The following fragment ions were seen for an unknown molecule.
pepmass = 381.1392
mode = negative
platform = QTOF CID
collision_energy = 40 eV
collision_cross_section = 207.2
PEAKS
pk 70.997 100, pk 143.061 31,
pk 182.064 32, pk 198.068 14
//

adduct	[M-H]-
neutral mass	382.1463
formula	C20H22N4O2S
rdbe	12
smiles	Cc1nc(C2CCCOC2)sc1C(=O)NCc1ccc(-c2ccn[nH]2)cc1
name	4-methyl-2-(oxan-3-yl)-N-{[4-(1H-pyrazol-5-yl)phenyl]methyl}-1,3-thiazole-5-carboxamide
